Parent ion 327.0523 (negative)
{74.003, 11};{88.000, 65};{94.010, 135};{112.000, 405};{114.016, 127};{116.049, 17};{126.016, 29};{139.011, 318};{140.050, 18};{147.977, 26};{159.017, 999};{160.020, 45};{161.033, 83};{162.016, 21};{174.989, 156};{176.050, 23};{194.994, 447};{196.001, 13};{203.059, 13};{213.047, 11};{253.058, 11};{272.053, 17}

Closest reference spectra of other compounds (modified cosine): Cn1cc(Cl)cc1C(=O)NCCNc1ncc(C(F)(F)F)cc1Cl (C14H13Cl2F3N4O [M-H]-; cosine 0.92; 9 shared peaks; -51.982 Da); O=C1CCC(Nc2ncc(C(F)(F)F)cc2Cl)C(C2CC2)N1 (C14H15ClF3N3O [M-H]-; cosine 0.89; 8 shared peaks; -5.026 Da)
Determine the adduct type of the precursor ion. [M-H]-
Composition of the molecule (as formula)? C15H12ClF3N2O
Identify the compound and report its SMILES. OC1Cc2ccccc2C1Nc1ncc(C(F)(F)F)cc1Cl
Which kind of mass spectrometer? Bruker timsTOF Pro 2
CE: 60 eV
CCS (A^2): 168.1
